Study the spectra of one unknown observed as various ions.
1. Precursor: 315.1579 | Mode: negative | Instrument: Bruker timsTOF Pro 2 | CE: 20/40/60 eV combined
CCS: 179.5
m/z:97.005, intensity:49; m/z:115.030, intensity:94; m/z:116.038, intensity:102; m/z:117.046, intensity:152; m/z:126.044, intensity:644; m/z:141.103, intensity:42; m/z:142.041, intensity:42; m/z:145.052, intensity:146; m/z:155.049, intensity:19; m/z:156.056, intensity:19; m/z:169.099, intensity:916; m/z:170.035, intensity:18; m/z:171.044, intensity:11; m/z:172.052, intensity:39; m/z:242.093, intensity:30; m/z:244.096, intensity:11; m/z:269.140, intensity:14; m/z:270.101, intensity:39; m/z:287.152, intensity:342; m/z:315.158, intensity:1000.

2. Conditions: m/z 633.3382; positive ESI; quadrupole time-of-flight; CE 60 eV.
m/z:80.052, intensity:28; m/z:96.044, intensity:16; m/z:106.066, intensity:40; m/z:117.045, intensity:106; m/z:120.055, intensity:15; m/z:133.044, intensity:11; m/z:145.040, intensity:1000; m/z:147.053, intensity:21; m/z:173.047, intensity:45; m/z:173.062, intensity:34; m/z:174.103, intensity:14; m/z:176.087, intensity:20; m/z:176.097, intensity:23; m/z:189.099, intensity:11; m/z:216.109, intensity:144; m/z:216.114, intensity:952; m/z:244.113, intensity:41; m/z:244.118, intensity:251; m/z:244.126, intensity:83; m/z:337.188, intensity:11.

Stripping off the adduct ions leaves 316.1652 from 315.1579 as [M-H]-; 316.1655 from 633.3382 as [2M+H]+.
{"formula": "C15H20N6O2", "fragments": "from the [2M+H]+ precursor, 244.118 C12H14N5O+, 216.114 C12H14N3O+, 173.047 C8H5N4O+", "name": "(2S)-N-ethyl-3-methyl-2-{[5-(1H-1,2,3-triazol-1-yl)pyridin-3-yl]formamido}butanamide", "smiles": "CCNC(=O)C(NC(=O)c1cncc(-n2ccnn2)c1)C(C)C"}
